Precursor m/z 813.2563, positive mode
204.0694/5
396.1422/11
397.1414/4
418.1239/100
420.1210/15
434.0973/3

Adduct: [2M+Na]+
Formula: C18H25N3O3S2
Fragments: 204.0694 C8H14NO3S+
Smiles: CCS(=O)(=O)N1CCCC(C(=O)Nc2sc3c(c2C#N)CCCCC3)C1
Instrument: Bruker timsTOF Pro 2
Collision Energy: 40 eV
Ccs: 270.4
